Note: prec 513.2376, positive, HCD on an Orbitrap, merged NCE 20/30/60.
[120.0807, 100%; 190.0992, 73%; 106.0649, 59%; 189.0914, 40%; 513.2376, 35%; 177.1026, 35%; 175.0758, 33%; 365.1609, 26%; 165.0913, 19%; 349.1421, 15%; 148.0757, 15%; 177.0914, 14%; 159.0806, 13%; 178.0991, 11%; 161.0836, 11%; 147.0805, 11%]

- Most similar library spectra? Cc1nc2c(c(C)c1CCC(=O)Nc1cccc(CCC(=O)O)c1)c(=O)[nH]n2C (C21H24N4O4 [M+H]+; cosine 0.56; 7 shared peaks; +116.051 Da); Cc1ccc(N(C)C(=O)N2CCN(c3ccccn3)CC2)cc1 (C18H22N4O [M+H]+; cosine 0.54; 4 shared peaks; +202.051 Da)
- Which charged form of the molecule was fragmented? [M+H]+
- Give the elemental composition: C29H31F3N2O3
- Write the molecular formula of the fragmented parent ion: C29H32F3N2O3+
- Major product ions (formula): 190.0992 C12H14O2+, 189.0914 C12H13O2+, 177.1026 C10H13N2O+, 120.0807 C8H10N+, 106.0649 C7H8N+
- Title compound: Almorexant
- Enter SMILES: CNC(=O)C(c1ccccc1)N1CCc2cc(OC)c(OC)cc2C1CCc1ccc(C(F)(F)F)cc1
